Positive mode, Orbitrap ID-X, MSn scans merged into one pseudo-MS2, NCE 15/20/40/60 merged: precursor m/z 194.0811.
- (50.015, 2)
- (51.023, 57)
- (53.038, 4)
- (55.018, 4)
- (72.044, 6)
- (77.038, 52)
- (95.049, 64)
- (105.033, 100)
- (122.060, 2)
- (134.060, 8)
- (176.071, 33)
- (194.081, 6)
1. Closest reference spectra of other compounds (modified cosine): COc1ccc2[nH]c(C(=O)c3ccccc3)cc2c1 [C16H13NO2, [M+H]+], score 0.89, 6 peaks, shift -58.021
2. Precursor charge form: [M+H]+
3. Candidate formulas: C10H11NO3 (-0.4 ppm), C8H13F2NS (+0.8 ppm), C5H12ClN5O (+4.1 ppm)
4. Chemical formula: C10H11NO3
5. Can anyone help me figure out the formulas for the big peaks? 176.071 C10H10NO2+; 134.060 C8H8NO+; 105.033 C7H5O+; 77.038 C6H5+; 72.044 C3H6NO+
6. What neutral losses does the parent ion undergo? H2O (water) to 176.071; C2H4O2 (acetic acid) to 134.060
7. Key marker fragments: 105.033 = benzoyl; 77.038 = phenyl
8. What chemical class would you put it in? Benzene and substituted derivatives
9. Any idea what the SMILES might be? O=C(O)CCNC(=O)c1ccccc1
10. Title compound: Betamipron
